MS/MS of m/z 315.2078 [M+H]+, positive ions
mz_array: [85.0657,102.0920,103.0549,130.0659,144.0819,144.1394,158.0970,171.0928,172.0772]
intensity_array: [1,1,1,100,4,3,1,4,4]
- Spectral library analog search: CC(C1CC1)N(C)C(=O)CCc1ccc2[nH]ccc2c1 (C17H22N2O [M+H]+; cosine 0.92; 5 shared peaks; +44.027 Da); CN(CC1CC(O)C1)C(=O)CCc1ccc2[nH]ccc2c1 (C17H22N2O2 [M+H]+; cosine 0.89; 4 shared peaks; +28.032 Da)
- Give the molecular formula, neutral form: C19H26N2O2
- Major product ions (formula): 172.0772 C11H10NO+; 171.0928 C11H11N2+; 144.1394 C8H18NO+; 144.0819 C10H10N+; 130.0659 C9H8N+
- Structure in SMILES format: CC(C)N(C(=O)CCc1ccc2[nH]ccc2c1)C1CCOCC1
- Putative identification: 3-(1H-indol-5-yl)-N-(oxan-4-yl)-N-(propan-2-yl)propanamide
- MS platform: Bruker timsTOF Pro 2
- CE: 40 eV
- CCS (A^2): 178.0
